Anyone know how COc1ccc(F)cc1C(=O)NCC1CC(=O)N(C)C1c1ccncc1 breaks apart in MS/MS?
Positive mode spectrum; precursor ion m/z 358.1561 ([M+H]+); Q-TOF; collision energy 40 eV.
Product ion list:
#m/z (Th) | Int. (%)
80.0504 | 7
95.0297 | 4
110.0608 | 8
130.0659 | 6
153.0353 | 100
161.1079 | 4
175.0874 | 3
189.1028 | 10
CCS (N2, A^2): 191.6
